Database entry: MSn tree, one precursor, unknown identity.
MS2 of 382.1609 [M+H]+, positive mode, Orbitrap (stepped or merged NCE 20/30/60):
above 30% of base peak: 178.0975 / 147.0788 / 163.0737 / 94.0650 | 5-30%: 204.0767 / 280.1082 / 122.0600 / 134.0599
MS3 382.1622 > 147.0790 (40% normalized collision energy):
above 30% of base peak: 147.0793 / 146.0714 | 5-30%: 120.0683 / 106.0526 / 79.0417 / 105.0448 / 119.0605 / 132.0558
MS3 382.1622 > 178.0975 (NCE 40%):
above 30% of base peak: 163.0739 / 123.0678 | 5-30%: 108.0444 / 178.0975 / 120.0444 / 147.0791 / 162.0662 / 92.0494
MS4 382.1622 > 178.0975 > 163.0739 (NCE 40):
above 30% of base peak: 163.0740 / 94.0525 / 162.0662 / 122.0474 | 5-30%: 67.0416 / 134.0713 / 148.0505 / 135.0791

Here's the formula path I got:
C18H20N7O3+ -(C10H11N4O3)-> C8H9N3+
Question: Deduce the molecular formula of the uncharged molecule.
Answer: C18H19N7O3
Question: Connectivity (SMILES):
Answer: COc1ccc(NC(=O)NCc2cccc(C(N)=O)c2)cc1-n1nnnc1C
